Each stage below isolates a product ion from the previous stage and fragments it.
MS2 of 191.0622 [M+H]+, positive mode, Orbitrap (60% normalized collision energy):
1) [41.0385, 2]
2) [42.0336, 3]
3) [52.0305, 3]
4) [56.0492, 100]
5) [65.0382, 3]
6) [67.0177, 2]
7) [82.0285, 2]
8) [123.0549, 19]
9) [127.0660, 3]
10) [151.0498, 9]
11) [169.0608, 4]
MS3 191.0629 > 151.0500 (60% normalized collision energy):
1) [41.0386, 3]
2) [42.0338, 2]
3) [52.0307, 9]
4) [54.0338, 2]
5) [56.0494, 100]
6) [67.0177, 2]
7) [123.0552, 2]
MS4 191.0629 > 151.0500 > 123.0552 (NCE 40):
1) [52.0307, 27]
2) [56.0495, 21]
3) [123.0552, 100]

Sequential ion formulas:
C7H9F2N2O2+ -(F2H2)-> C7H7N2O2+ -(CO)-> C6H7N2O+
{"formula": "C7H8F2N2O2", "smiles": "c1(C(F)F)nn(C)c(C)c1C(=O)O", "name": "1,5-Dimethyl-3-(difluoromethyl)-1H-pyrazole-4-carboxylic acid"}
